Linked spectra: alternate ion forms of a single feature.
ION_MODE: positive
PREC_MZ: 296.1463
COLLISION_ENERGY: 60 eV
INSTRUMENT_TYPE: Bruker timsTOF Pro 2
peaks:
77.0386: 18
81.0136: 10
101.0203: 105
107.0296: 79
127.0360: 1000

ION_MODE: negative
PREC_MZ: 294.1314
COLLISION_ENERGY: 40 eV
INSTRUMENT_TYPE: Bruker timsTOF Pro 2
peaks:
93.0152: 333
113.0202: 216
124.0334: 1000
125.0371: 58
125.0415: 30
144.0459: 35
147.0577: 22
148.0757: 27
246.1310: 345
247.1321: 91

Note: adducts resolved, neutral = 295.1390 from 296.1463 as [M+H]+, 295.1387 from 294.1314 as [M-H]-.
{"formula": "C16H19F2NO2", "fragments": "from the [M+H]+ precursor, 127.0360 C7H5F2+, 107.0296 C7H4F+", "smiles": "O=C(O)C1CC2CCCCC2N1Cc1ccc(F)cc1F", "name": "1-[(2,4-difluorophenyl)methyl]-octahydro-1H-indole-2-carboxylic acid"}
